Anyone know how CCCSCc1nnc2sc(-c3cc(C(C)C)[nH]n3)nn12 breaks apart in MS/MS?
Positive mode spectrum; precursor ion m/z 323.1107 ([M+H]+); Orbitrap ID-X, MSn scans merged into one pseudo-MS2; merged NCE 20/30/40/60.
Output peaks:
41.0386 21 C3H5+
43.0542 34 C3H7+
56.9793 219 C2HS+
83.9901 999
94.0398 37
120.0555 52
135.0789 21
136.0868 244
153.0480 137
222.0809 81
247.0760 845 C10H11N6S+
248.0839 38 C10H12N6S+
323.1106 729 C13H19N6S2+
